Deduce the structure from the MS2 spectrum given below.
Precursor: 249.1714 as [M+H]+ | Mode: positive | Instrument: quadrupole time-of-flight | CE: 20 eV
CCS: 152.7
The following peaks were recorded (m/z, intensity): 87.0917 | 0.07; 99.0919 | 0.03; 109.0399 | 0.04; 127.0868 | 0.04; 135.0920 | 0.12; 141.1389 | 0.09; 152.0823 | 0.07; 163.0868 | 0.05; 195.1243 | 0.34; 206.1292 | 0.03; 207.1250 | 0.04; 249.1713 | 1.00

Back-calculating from [M+H]+, 249.1714 - 1.0073 yields a neutral mass of 248.1641 Da.
Candidate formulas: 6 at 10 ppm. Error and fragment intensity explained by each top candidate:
C13H20N4O +1.7 ppm, 100%
C10H21FN4O2 -2.9 ppm, 25%
C13H28S2 +3.5 ppm, 36%
C11H25N2O2P -5.0 ppm, 25%
Alternative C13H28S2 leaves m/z 135.0920 unexplained; C13H20N4O annotates it as C8H11N2+.
Formula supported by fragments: C13H20N4O, +1.7 ppm, RDBE 6.
Observed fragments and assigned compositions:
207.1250 C10H15N4O+, loss of C3H6
195.1243 C9H15N4O+, loss of C4H6
163.0868 C9H11N2O+, loss of C4H10N2
152.0823 C7H10N3O+, loss of C6H11N
141.1389 C8H17N2+, loss of C5H4N2O
135.0920 C8H11N2+, loss of C5H10N2O
87.0917 C4H11N2+, loss of C9H10N2O
Candidate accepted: O=C(Cn1cccn1)N1CCN(CC2CC2)CC1, C13H20N4O.
